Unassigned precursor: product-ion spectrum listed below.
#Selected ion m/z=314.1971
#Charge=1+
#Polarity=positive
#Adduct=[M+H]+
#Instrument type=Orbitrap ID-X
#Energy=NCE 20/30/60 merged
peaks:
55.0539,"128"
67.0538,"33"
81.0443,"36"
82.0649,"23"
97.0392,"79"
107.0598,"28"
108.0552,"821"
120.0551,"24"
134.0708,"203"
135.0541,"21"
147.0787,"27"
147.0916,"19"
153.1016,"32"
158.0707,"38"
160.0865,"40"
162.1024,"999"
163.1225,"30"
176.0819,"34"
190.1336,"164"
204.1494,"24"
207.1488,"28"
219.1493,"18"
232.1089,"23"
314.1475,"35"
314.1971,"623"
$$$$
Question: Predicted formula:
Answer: C17H23N5O
Question: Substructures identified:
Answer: pyrrolidine
Question: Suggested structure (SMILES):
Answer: CC(C)(C)c1ccc(OCC2CCN(c3cnccn3)C2)nn1
